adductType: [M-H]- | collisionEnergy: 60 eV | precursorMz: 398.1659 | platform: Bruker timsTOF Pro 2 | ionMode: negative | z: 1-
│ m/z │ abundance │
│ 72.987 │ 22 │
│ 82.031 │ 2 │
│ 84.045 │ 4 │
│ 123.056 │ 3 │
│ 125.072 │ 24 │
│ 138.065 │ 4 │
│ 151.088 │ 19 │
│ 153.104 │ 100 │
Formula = C20H25N5O2S
Smiles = CC(C)(c1ccccc1)c1nnc(NC(=O)N2CCCC2C(=O)NC2CC2)s1
Name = N2-cyclopropyl-N1-[5-(2-phenylpropan-2-yl)-1,3,4-thiadiazol-2-yl]pyrrolidine-1,2-dicarboxamide
